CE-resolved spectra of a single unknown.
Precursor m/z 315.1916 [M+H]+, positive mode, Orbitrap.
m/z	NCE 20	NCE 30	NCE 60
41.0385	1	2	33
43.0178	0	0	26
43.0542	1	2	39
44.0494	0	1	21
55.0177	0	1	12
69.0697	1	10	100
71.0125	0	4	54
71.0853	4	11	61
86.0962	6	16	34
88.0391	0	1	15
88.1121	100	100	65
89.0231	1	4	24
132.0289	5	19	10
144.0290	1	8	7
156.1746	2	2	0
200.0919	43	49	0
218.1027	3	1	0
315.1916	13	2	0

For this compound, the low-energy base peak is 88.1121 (C5H14N+) and the high-energy base peak is 69.0697 (C5H9+).
{"fragments": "200.0919 C9H14NO4+; 132.0289 C4H6NO4+; 89.0231 C3H5O3+; 88.1121 C5H14N+; 88.0391 C3H6NO2+; 86.0962 C5H12N+; 71.0853 C5H11+; 71.0125 C3H3O2+", "formula": "C15H26N2O5", "class": "Amino acids, peptides, and analogues", "smiles": "CC(C)CCNC(=O)C(CC(C)C)NC(=O)C1OC1C(=O)O"}
